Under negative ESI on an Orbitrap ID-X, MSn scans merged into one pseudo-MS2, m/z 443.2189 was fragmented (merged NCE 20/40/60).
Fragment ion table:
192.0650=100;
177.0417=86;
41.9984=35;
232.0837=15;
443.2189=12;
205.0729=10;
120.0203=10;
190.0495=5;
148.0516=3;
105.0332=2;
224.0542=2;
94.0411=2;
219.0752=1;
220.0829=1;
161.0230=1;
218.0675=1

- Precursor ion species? [M-H]-
- Mass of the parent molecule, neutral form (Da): 444.2274
- What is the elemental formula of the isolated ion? C25H27N6O2-
- Write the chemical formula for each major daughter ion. 232.0837 C10H10N5O2-; 205.0729 C9H9N4O2-; 192.0650 C8H8N4O2-; 177.0417 C7H5N4O2-; 41.9984 CNO-
- m/z 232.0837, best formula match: C10H10N5O2-
- The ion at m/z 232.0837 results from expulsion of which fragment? C15H17N
- Any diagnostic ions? 41.9984 = cyanate
- Which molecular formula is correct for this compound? C25H28N6O2
- Calc. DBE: 15
- Does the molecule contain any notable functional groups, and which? tertiary amine; benzene ring; piperazine; imidazole; pyrimidine
- Assigned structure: Cn1c(=O)c2[nH]c(CN3CCN(C(c4ccccc4)c4ccccc4)CC3)nc2n(C)c1=O
